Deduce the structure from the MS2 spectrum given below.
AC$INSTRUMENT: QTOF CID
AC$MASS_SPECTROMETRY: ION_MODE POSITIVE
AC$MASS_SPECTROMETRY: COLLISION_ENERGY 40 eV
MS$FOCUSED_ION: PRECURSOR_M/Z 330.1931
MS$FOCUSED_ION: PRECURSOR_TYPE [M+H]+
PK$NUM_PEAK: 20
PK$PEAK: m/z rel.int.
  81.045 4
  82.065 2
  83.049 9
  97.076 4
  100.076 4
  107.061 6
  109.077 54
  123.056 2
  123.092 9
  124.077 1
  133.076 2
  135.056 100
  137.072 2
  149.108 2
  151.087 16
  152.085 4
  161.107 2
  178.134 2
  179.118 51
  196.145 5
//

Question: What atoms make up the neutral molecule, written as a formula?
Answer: C17H23N5O2
Question: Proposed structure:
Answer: CCn1cc(C2OCCCC2NC(=O)Nc2cnccc2C)cn1
Question: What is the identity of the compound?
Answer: 3-[(2R,3S)-2-(1-ethyl-1H-pyrazol-4-yl)oxan-3-yl]-1-(4-methylpyridin-3-yl)urea
